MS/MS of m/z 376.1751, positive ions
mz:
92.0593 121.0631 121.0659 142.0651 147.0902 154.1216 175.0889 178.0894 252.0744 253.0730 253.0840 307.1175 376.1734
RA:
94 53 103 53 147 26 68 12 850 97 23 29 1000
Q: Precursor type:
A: [M+Na]+
Q: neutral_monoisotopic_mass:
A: 353.1852
Q: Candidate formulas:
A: C14H26F3N5S (-0.6 ppm), C19H23N5O2 (+2.0 ppm), C11H24F5N5O2 (+2.4 ppm), C14H29FN3O4P (-5.9 ppm), C14H21F2N9 (-8.3 ppm); 34 CHNOPSFCl formulas within 10 ppm
Q: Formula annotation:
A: C19H23N5O2
Q: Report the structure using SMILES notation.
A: COc1ccc(Cn2ccc(NC(=O)N3CCC(C)(C#N)CC3)n2)cc1
Q: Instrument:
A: Bruker timsTOF Pro 2
Q: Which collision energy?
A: 40 eV
Q: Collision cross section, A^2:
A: 183.7
